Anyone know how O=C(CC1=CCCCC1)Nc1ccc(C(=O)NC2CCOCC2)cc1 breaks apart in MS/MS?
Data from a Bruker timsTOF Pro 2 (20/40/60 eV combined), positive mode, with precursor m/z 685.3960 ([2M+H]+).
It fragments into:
ABUNDANT, >30%: 343.202 [C20H27N2O3+], 242.118 [C15H16NO2+] | LESS ABUNDANT, 5-30%: 146.025 [C8H4NO2+], 120.045 [C7H6NO+]
